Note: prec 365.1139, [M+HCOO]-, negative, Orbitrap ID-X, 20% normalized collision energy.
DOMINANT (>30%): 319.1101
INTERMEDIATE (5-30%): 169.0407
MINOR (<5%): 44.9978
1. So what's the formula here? C19H16N2O3
2. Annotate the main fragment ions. 319.1101 C19H15N2O3-; 169.0407 C10H5N2O-
3. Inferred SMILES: C1(NC(=O)c2c[nH]c(=O)c3ccccc23)c2ccccc2OC1C
